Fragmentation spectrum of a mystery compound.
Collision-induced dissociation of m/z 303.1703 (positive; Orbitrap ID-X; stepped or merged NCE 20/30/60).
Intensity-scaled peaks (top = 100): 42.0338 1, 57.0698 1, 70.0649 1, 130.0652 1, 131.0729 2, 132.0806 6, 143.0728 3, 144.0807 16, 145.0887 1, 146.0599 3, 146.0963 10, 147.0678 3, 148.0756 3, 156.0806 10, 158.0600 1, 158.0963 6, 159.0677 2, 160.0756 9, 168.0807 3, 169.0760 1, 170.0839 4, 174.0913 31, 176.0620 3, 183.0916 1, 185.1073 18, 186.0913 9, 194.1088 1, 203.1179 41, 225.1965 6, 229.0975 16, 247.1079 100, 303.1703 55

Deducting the [M+H]+ adduct from the precursor gives 303.1703 - 1.0073 = 302.1630 Da.
12 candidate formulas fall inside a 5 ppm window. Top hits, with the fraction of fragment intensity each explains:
C17H22N2O3 -0.1 ppm, 97%
C8H24FN6O3P -0.4 ppm, 93%
C10H22N8OS -2.3 ppm, 46%
Formula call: C17H22N2O3 | -0.1 ppm | RDBE 8
How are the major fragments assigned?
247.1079 C13H15N2O3+, loss of butene (C4H8)
229.0975 C13H13N2O2+, loss of C4H10O
203.1179 C12H15N2O+, loss of C5H8O2 (Boc group as isobutene + CO2)
186.0913 C12H12NO+, loss of C5H11NO2
185.1073 C12H13N2+, loss of C5H10O3
174.0913 C11H12NO+, loss of C6H11NO2
156.0806 C11H10N+, loss of C6H13NO3
146.0963 C10H12N+, loss of C7H11NO3
144.0807 C10H10N+, loss of C7H13NO3
Possible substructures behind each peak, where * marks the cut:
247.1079 *OC(=O)N1CCC2(CC1)Cc1ncccc1C2=O
229.0975 *C(=O)N1CCC2(CC1)Cc1ncccc1C2=O
203.1179 *N1CCC2(CC1)Cc1ncccc1C2=O
186.0913 *CCC1(CC*)Cc2ncccc2C1=O
Output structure CC(C)(C)OC(=O)N1CCC2(CC1)Cc1ncccc1C2=O, formula C17H22N2O3.
